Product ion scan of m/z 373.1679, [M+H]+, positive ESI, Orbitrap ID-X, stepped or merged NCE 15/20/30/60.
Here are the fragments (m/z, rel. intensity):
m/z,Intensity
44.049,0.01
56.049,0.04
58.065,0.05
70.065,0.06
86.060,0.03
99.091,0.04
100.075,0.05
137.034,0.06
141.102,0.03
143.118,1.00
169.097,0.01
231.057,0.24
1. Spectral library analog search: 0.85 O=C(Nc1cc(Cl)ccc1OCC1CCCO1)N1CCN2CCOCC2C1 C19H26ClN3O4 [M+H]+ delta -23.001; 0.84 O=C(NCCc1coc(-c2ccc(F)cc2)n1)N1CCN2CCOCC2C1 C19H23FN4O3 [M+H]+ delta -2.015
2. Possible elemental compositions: C12H27ClFN6O2P (+0.2 ppm), C19H21FN4O3 (+2.3 ppm), C17H18F2N8 (-4.4 ppm); 39 CHNOPSFCl formulas within 5 ppm
3. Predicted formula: C19H21FN4O3
4. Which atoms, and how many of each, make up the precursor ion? C19H22FN4O3+
5. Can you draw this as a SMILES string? O=C(Nc1ccc(Oc2ccc(F)cc2)nc1)N1CCN2CCOCC2C1
